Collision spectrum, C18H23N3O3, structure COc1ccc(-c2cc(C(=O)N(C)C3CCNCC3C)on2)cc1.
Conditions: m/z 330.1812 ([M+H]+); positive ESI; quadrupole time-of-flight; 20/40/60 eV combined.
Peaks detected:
Abundant, > 30 %: 98.097 330.182
Less abundant, 5–30 %: 69.070 146.061 174.056
Low abundance, ≤ 5 %: 70.065 233.092
Ion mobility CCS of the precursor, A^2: 188.8
